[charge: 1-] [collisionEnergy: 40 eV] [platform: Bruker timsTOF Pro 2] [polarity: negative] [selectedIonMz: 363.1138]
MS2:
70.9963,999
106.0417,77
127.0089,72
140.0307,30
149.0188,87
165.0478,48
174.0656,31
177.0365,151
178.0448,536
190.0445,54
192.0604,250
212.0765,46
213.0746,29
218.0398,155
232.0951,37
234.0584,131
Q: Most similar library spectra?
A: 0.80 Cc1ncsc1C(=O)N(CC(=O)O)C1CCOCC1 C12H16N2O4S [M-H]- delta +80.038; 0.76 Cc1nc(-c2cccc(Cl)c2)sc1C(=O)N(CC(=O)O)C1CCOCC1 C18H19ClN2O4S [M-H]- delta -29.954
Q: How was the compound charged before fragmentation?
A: [M-H]-
Q: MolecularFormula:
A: C16H20N4O4S
Q: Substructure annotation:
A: carboxylic acid; amide; pyrazole; thiazole
Q: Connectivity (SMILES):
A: Cc1nc(-c2cnn(C)c2)sc1C(=O)N(CC(=O)O)C1CCOCC1
Q: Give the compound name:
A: 2-{1-[4-methyl-2-(1-methyl-1H-pyrazol-4-yl)-1,3-thiazol-5-yl]-N-(oxan-4-yl)formamido}acetic acid
